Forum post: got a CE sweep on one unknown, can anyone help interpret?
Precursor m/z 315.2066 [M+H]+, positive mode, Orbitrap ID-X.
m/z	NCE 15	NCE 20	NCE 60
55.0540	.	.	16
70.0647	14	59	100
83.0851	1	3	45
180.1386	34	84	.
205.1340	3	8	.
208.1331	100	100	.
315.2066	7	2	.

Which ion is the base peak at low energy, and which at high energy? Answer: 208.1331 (C12H18NO2+) and 70.0647 (C4H8N+), respectively.
fragments: 208.1331 C12H18NO2+, 180.1386 C11H18NO+, 83.0851 C6H11+, 70.0647 C4H8N+, 55.0540 C4H7+
formula: C19H26N2O2
smiles: O=C(NCc1ccccc1)C1CCCN1C(=O)C1CCCCC1
